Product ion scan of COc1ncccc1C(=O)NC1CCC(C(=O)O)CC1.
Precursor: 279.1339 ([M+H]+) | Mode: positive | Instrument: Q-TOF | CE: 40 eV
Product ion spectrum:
strong (>30%): 136.0399 [C7H6NO2+]
medium (5-30%): 81.0705 [C6H9+] 80.0504 [C5H6N+] 78.0345 [C5H4N+]
weak (<5%): 108.0449 [C6H6NO+] 106.0295 [C6H4NO+]
Ion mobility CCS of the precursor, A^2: 162.0
